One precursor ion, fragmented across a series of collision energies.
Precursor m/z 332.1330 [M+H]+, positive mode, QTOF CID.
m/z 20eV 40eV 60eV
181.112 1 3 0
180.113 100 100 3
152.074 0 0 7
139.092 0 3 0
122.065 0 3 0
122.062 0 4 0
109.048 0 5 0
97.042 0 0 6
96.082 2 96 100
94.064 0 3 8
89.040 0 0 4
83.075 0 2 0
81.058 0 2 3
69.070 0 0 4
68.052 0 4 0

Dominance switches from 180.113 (C9H14N3O+) to 96.082 (C6H10N+) across the collision energy range.
{"fragments": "180.113 C9H14N3O+, 96.082 C6H10N+", "formula": "C13H16F3N5O2", "smiles": "Cc1nc(CN2CCCCC2c2nnc(CC(F)(F)F)o2)no1", "name": "1-[(5-methyl-1,2,4-oxadiazol-3-yl)methyl]-2-[5-(2,2,2-trifluoroethyl)-1,3,4-oxadiazol-2-yl]piperidine"}
